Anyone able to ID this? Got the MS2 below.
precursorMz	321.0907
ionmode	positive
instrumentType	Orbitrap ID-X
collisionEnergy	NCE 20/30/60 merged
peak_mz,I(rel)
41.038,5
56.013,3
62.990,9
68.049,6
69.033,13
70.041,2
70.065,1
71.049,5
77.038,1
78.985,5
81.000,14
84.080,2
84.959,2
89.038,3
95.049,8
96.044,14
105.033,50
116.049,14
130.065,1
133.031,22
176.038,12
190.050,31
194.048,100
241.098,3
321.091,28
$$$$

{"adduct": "[M+H]+", "neutral_mass": "320.0831", "precursor_ion": "C15H17N2O4S+", "fragments": "133.031 C5H9O2S+, 116.049 C8H6N+, 96.044 C5H6NO+, 81.000 CH5O2S+, 69.033 C4H5O+", "formula": "C15H16N2O4S", "rdbe": "9", "groups": "amide, benzene ring, pyrrolidine", "smiles": "CS(=O)(=O)C1CCN(C(=O)c2cc(-c3ccccc3)on2)C1"}
